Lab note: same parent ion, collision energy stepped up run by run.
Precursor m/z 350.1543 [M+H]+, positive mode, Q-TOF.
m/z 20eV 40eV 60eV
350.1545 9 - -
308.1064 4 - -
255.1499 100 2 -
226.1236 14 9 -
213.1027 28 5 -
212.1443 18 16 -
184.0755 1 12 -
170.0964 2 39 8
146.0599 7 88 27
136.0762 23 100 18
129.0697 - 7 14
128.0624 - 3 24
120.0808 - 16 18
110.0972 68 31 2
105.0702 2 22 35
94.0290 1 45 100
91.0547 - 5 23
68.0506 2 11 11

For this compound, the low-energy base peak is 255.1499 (C16H19N2O+) and the high-energy base peak is 94.0290 (C5H4NO+).
Question: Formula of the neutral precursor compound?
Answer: C17H23N3O3S
Question: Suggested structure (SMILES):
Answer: c1cc(CNC(=O)c2cccn2C(C)C)cc(CS(=O)(=O)NC)c1
Question: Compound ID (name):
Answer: N-({3-[(methylsulfamoyl)methyl]phenyl}methyl)-1-(propan-2-yl)-1H-pyrrole-2-carboxamide
